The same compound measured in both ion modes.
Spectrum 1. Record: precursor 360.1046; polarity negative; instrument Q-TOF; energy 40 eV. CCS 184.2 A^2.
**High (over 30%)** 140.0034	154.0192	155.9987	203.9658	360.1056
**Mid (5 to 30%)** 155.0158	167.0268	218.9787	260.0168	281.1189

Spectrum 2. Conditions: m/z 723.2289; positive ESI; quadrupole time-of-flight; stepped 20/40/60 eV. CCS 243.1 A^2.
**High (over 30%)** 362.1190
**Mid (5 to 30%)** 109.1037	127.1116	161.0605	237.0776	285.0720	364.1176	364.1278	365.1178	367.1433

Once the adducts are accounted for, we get 361.1119 from 360.1046 as [M-H]-, 361.1108 from 723.2289 as [2M+H]+.
Best-fit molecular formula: C16H24ClNO4S
Major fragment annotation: from the [M-H]- precursor, 281.1189 C15H21O3S-, 155.0158 C7H7O2S-
So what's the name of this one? 5-chloro-4-methoxy-2-methyl-N-[2-(propan-2-yl)oxan-4-yl]benzene-1-sulfonamide
What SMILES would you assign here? COc1cc(C)c(S(=O)(=O)NC2CCOC(C(C)C)C2)cc1Cl
